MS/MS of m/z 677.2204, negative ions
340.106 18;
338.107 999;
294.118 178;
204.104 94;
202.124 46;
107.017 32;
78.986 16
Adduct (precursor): [2M-H]-. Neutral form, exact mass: 339.1140. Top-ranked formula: C16H21NO5S. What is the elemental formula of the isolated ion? C32H41N2O10S2-. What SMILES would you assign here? CC(C(=O)N1CCC(c2ccccc2C(=O)O)CC1)S(C)(=O)=O. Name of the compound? 2-[1-(2-methanesulfonylpropanoyl)piperidin-4-yl]benzoic acid. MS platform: Bruker timsTOF Pro 2. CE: stepped 20/40/60 eV. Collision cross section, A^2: 259.0.
